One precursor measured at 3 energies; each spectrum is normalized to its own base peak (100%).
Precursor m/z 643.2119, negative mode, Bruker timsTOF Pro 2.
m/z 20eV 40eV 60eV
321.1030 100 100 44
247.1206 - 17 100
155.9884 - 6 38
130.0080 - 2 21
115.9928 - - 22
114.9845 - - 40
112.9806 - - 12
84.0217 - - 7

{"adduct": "[2M-H]-", "fragments": "321.1030 C14H17N4O3S-; 155.9884 C4H2N3O2S-; 130.0080 C3H4N3OS-; 115.9928 C2H2N3OS-; 112.9806 C3HN2OS-", "formula": "C14H18N4O3S", "name": "2-[(5-oxo-4,5-dihydro-1H-1,2,4-triazol-3-yl)sulfanyl]-N-{[4-(propan-2-yloxy)phenyl]methyl}acetamide", "smiles": "CC(C)Oc1ccc(CNC(=O)CSc2n[nH]c(=O)[nH]2)cc1"}
